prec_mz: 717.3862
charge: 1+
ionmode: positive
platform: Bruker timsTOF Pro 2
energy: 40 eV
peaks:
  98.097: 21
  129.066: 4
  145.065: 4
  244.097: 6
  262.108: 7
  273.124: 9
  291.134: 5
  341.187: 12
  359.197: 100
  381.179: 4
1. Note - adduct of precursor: [2M+H]+
2. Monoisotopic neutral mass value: 358.1893
3. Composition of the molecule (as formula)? C20H26N2O4
4. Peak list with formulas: 359.197 C20H27N2O4+, 341.187 C20H25N2O3+, 273.124 C15H17N2O3+, 262.108 C14H16NO4+, 98.097 C6H12N+
5. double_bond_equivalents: 9
6. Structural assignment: O=C(O)C(CNC(=O)C1CC(=O)N(C2CCCC2)C1)Cc1ccccc1
7. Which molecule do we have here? 2-benzyl-3-[(1-cyclopentyl-5-oxopyrrolidin-3-yl)formamido]propanoic acid
